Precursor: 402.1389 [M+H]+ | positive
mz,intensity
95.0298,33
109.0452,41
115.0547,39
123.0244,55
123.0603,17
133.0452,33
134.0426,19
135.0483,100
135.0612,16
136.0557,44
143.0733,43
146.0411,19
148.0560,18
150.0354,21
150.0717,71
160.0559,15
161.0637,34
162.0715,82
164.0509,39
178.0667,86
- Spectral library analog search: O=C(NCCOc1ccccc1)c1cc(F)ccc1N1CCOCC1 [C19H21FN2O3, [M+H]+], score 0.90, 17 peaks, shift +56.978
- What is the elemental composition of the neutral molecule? C21H21ClFN3O2
- Which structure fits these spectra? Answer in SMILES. O=C(NCCc1c[nH]c2cc(Cl)ccc12)c1cc(F)ccc1N1CCOCC1
- Instrument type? Bruker timsTOF Pro 2
- Energy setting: 60 eV
- CCS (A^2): 186.2
